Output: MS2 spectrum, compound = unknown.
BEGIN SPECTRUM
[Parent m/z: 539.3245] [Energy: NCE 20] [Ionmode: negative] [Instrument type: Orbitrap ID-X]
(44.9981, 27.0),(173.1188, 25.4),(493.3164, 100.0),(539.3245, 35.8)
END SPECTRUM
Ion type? [M+HCOO]-
Parent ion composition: C29H47O9-
Write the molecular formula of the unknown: C28H46O7
To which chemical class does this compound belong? Steroids and steroid derivatives / Bile acids, alcohols and derivatives
Where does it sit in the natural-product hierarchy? Terpenoids > Steroids
2D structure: CC(CC(O)C(C)(O)C1CCC2(O)C3=CC(=O)C4CC(O)C(O)CC4(C)C3CCC12C)C(C)(C)O
Annotated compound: Makisteron-A
